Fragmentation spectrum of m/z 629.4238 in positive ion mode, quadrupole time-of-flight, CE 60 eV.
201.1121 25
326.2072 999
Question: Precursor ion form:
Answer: [2M+Na]+
Question: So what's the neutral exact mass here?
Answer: 303.2171
Question: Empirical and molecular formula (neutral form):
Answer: C15H25N7
Question: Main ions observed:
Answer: 326.2072 C15H25N7Na+
Question: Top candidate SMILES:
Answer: Cc1nc(C2CCCCN2Cc2ncnn2CC(C)C)n[nH]1
